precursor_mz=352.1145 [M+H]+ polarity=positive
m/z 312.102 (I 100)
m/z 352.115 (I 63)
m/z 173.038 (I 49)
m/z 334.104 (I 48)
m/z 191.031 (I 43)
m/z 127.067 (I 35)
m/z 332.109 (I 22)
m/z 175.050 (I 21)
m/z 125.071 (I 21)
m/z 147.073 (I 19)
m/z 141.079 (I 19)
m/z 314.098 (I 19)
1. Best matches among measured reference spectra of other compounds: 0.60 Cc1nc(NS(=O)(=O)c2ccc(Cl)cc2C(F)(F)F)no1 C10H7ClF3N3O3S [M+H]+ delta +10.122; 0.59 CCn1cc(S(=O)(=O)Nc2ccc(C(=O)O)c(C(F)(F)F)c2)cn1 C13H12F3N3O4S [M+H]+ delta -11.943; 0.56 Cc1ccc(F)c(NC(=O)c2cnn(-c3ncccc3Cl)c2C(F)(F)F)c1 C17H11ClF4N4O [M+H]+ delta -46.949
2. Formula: C13H19F2N3O4S
3. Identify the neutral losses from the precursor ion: H2O (water) to 334.104
4. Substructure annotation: carboxylic acid; sulfonamide; piperidine; pyrazole
5. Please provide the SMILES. Cc1nn(C)c(S(=O)(=O)N2CCCC(CC(=O)O)C2)c1C(F)F
6. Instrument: Bruker timsTOF Pro 2
7. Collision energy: stepped 20/40/60 eV
8. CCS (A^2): 167.5
